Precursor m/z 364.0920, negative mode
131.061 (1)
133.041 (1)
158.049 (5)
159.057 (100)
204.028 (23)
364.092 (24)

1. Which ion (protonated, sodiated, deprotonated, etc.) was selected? [M-H]-
2. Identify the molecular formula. C17H14F3N3O3
3. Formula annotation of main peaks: 204.028 C8H5F3NO2-; 159.057 C9H7N2O-; 158.049 C9H6N2O-
4. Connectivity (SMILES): CC(NC(=O)c1ccc(OC(F)(F)F)cc1)c1ccc2[nH]c(=O)[nH]c2c1
5. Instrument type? Bruker timsTOF Pro 2
6. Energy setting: stepped 20/40/60 eV
7. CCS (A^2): 193.2
